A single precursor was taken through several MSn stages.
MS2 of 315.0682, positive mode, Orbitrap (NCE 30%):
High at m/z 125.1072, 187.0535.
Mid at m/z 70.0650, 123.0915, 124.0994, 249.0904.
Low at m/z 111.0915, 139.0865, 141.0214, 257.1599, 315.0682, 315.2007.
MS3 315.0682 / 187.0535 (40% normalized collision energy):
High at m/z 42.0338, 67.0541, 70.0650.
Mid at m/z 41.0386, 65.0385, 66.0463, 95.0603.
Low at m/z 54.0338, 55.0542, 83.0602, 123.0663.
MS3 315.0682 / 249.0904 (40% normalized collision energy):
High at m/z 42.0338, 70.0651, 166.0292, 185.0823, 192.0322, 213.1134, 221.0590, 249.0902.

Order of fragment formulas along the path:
C12H16ClN4O2S+, minus C5H5ClN2 gives C7H11N2O2S+
Fragmented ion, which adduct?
[M+H]+
Anyone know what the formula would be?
C12H15ClN4O2S
Structure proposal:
CCn1nc(C)c(S(=O)(=O)Nc2ncccc2Cl)c1C
